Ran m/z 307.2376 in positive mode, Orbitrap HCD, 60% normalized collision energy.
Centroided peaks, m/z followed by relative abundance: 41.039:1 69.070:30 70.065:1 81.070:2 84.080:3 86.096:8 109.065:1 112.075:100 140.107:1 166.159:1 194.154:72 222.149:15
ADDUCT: [M+H]+
NEUTRAL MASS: 306.2307
PRECURSOR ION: C18H31N2O2+
FRAGMENTS: 194.154 C12H20NO+; 112.075 C6H10NO+; 69.070 C5H9+
DIAGNOSTIC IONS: 84.080 = tetrahydropyridinium (piperidine type)
FORMULA: C18H30N2O2
RDBE: 5
GROUPS: amide; piperidine
SMILES: O=C(C1CCC(C(=O)N2CCCCC2)CC1)N1CCCCC1
